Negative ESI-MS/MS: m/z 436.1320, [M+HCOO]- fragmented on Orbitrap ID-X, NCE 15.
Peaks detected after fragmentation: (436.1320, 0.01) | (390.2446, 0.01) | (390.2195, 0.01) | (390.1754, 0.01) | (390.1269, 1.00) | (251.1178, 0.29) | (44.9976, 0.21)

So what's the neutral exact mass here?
391.1354
What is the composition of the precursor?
C23H22N3O4S-
MS2 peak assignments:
390.1269 C22H20N3O2S-, 251.1178 C16H15N2O-
Formula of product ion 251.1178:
C16H15N2O-
Formula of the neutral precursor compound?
C22H21N3O2S
Unsaturation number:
14
Candidate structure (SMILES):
O=C(NCc1cccs1)Nc1ccc2c(c1)N(C(=O)c1ccccc1)CCC2
